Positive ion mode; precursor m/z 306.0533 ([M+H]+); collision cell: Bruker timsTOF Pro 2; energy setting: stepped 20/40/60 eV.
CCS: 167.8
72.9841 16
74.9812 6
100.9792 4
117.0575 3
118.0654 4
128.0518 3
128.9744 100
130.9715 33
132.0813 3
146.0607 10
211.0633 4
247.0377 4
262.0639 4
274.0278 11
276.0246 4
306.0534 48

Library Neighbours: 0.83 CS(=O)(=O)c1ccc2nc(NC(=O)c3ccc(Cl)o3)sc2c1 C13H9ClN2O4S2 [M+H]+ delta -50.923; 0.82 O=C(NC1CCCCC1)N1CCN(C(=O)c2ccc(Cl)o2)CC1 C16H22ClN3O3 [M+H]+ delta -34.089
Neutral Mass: 305.0455
Formula: C15H12ClNO4
Fragments: 274.0278 C14H9ClNO3+, 146.0607 C9H8NO+, 128.9744 C5H2ClO2+, 118.0654 C8H8N+, 72.9841 C3H2Cl+
Smiles: COC(=O)c1ccc2c(c1)CCN2C(=O)c1ccc(Cl)o1
